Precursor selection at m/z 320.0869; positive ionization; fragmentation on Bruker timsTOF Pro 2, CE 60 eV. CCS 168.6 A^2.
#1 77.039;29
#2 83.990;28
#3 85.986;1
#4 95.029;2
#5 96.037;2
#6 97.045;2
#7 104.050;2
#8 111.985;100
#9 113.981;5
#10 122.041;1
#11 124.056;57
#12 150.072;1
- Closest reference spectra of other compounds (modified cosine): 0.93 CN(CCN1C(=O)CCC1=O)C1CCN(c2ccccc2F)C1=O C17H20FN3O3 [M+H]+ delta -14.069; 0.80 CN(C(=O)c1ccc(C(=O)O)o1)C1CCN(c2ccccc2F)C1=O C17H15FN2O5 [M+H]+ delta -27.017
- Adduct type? [M+H]+
- What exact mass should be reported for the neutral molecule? 319.0791
- What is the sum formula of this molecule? C15H14FN3O2S
- In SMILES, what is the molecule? CN(C(=O)c1cscn1)C1CCN(c2ccccc2F)C1=O
- Name: N-[1-(2-fluorophenyl)-2-oxopyrrolidin-3-yl]-N-methyl-1,3-thiazole-4-carboxamide
